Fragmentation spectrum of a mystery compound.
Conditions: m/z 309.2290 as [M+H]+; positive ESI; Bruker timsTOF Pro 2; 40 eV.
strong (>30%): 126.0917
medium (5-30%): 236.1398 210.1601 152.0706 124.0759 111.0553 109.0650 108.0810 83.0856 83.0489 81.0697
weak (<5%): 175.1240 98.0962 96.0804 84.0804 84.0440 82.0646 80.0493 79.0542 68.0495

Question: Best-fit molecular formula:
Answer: C16H28N4O2
Question: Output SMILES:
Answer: CC(C)CNC(=O)N1CCCC(CC(=O)NCC(C)C#N)C1
Question: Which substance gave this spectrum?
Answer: 3-{[(2-cyano-2-methylethyl)carbamoyl]methyl}-N-(2-methylpropyl)piperidine-1-carboxamide
